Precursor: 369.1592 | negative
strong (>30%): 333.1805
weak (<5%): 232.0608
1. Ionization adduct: [M+Cl]-
2. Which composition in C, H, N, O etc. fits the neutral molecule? C18H26N2O4
3. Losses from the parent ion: ClH (hydrogen chloride) to 333.1805
4. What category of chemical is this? Carboxylic acids and derivatives / Amino acids, peptides, and analogues
5. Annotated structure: CCCN(CCC)C(=O)C(CCC(=O)O)NC(=O)c1ccccc1
6. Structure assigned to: proglumide
7. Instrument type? Orbitrap ID-X
8. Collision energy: NCE 15
